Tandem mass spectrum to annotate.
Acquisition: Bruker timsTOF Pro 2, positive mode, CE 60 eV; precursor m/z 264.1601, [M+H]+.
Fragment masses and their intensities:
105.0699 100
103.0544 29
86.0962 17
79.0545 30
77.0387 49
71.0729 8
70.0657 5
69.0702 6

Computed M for [M+H]+: 264.1601 - 1.0073 = 263.1528
Elemental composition C15H21NO3 (+2.6 ppm, RDBE 6), picked from 8 formulas within 10 ppm.
Annotated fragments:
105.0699 C8H9+, loss of C7H13NO3
103.0544 C8H7+, loss of C7H15NO3
86.0962 C5H12N+, loss of C10H10O3
79.0545 C6H7+, loss of C9H15NO3
77.0387 C6H5+, loss of C9H17NO3; phenyl
71.0729 C4H9N+, loss of C11H13O3
69.0702 C5H9+, loss of C10H13NO3
Product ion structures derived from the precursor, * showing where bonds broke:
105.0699 *Cc1ccccc1C
103.0544 *Cc1ccccc1C
86.0962 *NC(*)C(C)(C)C
79.0545 *c1ccccc1*
Confirmed: C(C(=O)NC(C(=O)O)C(C)(C)C)c1ccccc1C (C15H21NO3).
